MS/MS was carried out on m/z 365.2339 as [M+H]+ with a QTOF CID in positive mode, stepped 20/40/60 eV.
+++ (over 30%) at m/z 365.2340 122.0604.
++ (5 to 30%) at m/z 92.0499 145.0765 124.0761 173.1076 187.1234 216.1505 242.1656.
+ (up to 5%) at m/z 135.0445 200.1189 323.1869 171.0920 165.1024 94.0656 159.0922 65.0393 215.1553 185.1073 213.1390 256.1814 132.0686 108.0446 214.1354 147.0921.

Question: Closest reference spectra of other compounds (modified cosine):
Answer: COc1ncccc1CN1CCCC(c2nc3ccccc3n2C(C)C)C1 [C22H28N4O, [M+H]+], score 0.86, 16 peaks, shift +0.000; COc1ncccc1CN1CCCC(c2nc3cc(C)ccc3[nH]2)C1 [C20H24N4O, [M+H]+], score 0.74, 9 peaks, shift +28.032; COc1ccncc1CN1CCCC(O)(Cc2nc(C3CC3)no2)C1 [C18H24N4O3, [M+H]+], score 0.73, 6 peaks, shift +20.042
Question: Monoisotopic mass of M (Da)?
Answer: 364.2263
Question: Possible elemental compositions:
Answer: C22H28N4O (+0.9 ppm), C19H29FN4O2 (-2.3 ppm), C18H36O5S (-4.7 ppm), C16H30F2N4O3 (-5.4 ppm); 29 CHNOPSFCl formulas within 10 ppm
Question: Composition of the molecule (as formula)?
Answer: C22H28N4O
Question: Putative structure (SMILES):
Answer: COc1ccncc1CN1CCCC(c2nc3ccccc3n2C(C)C)C1
